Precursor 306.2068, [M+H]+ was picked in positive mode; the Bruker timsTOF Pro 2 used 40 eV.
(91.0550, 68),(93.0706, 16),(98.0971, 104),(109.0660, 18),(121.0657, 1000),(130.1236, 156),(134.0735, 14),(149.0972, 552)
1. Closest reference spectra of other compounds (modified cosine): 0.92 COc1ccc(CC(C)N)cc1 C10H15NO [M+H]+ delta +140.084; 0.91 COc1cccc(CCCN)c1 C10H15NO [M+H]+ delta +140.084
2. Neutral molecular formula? C18H27NO3
3. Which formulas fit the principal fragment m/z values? 149.0972 C10H13O+; 130.1236 C7H16NO+; 121.0657 C8H9O+; 98.0971 C6H12N+; 91.0550 C7H7+
4. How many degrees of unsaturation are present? 6
5. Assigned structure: C(C)C(C(=O)N1CCCC(COC)C1)c1ccc(OC)cc1
6. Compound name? 1-[3-(methoxymethyl)piperidin-1-yl]-2-(4-methoxyphenyl)butan-1-one
